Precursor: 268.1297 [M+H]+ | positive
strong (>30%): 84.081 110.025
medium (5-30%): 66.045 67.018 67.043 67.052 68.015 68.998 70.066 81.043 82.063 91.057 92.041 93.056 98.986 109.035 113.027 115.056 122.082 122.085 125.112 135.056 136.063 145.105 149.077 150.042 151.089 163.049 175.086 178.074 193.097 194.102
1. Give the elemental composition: C12H17N3O4
2. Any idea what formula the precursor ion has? C12H18N3O4+
3. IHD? 6
4. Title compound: 2-[(2-tert-butyl-4-methyl-6-oxo-1,6-dihydropyrimidin-5-yl)formamido]acetic acid
5. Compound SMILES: Cc1nc(C(C)(C)C)[nH]c(=O)c1C(=O)NCC(=O)O
6. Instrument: Bruker timsTOF Pro 2
7. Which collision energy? 60 eV
8. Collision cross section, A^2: 163.9
